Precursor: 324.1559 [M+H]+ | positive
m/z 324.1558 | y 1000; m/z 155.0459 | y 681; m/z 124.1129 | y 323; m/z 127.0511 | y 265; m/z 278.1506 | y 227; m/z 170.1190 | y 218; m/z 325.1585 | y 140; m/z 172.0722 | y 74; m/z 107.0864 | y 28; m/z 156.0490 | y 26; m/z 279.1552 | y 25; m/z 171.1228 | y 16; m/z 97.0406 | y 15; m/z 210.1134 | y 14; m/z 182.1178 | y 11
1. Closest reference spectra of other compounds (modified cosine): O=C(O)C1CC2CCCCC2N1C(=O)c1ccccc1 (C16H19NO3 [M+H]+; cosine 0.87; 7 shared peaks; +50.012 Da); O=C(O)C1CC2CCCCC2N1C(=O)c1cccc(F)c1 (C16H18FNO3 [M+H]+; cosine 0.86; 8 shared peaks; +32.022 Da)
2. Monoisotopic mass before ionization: 323.1481
3. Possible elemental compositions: C15H27ClFNOS (+0.1 ppm), C16H25N3S2 (-1.1 ppm), C15H21N3O5 (+1.6 ppm), C14H26ClNO5 (-4.1 ppm), C19H21N3S (+9.3 ppm); 34 CHNOPSFCl formulas within 10 ppm
4. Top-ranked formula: C15H21N3O5
5. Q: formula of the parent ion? C15H22N3O5+
6. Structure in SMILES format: Cc1noc(COCC(=O)N2C(C(=O)O)CC3CCCCC32)n1
7. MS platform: Bruker timsTOF Pro 2
8. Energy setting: 20 eV
9. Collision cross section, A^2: 172.9
